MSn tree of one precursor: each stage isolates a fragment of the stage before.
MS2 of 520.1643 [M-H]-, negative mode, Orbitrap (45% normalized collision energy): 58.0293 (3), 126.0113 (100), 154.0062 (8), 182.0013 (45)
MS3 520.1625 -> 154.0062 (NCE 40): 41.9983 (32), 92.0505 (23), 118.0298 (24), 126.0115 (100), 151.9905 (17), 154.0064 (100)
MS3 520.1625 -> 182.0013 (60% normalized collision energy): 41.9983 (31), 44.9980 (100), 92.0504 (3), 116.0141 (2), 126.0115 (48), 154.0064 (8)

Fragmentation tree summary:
C28H27ClN3O5- -(C21H22N2O4)-> C7H5ClNO-
C28H27ClN3O5- -(C20H22N2O3)-> C8H5ClNO2-
Question: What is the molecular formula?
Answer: C28H28ClN3O5
Question: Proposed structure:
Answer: O=C(COCC(=O)N1CCN(C(c2ccccc2)c2ccccc2)CC1)Nc1ccc(Cl)cc1C(=O)O
